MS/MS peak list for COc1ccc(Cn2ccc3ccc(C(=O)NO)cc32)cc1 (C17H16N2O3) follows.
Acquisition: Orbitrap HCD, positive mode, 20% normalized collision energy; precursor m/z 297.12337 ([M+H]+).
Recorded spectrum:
{"peak_list": [[121.06462, 100], [189.06606, 3], [264.10248, 6], [280.12170, 3], [297.12442, 6]]}
